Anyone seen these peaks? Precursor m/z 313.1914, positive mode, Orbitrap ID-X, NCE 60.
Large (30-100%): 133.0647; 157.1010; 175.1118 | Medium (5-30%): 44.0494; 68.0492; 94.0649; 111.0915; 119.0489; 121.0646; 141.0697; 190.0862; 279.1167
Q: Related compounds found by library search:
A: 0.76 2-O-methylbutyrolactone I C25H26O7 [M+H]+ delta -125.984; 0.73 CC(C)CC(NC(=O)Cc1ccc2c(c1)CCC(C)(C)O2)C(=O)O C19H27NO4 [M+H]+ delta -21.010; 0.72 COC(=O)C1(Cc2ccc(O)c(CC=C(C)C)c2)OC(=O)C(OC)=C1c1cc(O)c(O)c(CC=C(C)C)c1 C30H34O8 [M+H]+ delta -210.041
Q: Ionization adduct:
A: [M+H]+
Q: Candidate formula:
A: C19H24N2O2
Q: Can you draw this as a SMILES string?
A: CC1(C)CCc2cc(CC(=O)NCCn3cccc3)ccc2O1
